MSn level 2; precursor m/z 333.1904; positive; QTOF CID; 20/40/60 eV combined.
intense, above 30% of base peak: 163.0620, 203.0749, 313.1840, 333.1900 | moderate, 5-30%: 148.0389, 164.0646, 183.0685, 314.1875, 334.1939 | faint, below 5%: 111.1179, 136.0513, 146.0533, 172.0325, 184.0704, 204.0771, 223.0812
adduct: [M+H]+
formula: C15H23F3N4O
smiles: CC(C1CCCCC1)N(C)C(=O)Nc1cn(C)nc1C(F)(F)F
name: 1-(1-cyclohexylethyl)-1-methyl-3-[1-methyl-3-(trifluoromethyl)-1H-pyrazol-4-yl]urea
